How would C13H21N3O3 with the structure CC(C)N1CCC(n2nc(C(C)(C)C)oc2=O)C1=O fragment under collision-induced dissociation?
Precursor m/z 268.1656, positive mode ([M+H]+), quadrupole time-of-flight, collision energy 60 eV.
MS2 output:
- Intense: 99.056 [C4H7N2O+]	98.072
- Moderate: 70.029 [C3H4NO+]	82.031 [C4H4NO+]	112.077 [C6H10NO+]	113.109 [C6H13N2+]	140.119 [C7H14N3+]	70.064 [C4H8N+]	84.080 [C5H10N+]	81.044 [C4H5N2+]	127.099 [C7H13NO+]	83.060 [C4H7N2+]	112.112	71.061	139.112
